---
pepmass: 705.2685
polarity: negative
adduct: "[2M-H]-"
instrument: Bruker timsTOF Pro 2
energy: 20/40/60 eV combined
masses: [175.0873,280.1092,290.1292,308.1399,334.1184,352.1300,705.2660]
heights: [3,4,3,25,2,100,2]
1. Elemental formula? C19H19N3O4
2. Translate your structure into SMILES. CN1CCC(=O)Nc2cc(C(=O)NCc3ccc(C(=O)O)cc3)ccc21
